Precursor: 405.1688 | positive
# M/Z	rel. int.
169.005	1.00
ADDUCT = [M+H]+
NEUTRAL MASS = 404.1615
CANDIDATE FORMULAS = C20H25ClN4O3 (0.0 ppm), C19H25N4O4P (+0.4 ppm), C20H33ClO2S2 (+1.2 ppm), C15H26Cl2N8O (+2.1 ppm), C17H32Cl2F2N2S (-4.0 ppm); 73 CHNOPSFCl formulas within 5 ppm
FORMULA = C20H25ClN4O3
GROUPS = amide; methoxy; benzene ring; piperazine; pyrimidine; aryl chloride
SMILES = CCCOc1cc(N2CCN(C(=O)c3cc(Cl)ccc3OC)CC2)nc(C)n1
INSTRUMENT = Orbitrap ID-X
COLLISION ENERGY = NCE 45
